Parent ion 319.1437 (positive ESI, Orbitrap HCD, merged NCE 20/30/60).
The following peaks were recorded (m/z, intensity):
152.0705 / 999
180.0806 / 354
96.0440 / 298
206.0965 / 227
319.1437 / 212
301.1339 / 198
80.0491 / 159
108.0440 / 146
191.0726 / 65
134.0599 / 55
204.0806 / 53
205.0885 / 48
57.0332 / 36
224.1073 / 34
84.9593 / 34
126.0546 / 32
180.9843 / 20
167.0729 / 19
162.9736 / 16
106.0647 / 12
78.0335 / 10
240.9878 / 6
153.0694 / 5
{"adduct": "[M+H]+", "neutral_losses": "H2O (water) to 301.1339", "formula": "C20H18N2O2", "smiles": "OC(COc1ccccn1)Cn1c2ccccc2c2ccccc21", "name": "1-(9H-carbazol-9-yl)-3-(pyridin-2-yloxy)propan-2-ol"}
